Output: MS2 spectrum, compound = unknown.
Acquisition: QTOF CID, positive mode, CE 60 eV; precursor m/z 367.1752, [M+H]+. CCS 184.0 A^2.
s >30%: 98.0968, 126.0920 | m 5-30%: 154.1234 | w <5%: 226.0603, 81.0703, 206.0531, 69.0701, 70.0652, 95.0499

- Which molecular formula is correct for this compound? C18H21F3N4O
- Structure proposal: c1ccc2nc(C(F)(F)F)nc(NCCCN3CCCCCC3=O)c2c1
